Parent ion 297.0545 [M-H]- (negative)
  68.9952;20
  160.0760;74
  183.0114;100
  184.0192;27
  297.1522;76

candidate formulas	C11H16ClFO6 (-0.6 ppm), C10H16F2N2O2S2 (-1.2 ppm), C12H14N2O5S (-1.9 ppm), C9H16Cl2F4N2 (-3.0 ppm); 31 CHNOPSFCl formulas within 5 ppm
formula	C12H14N2O5S
fragments	160.0760 C10H10NO-
instrument	Orbitrap ID-X
collision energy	45% (normalized)
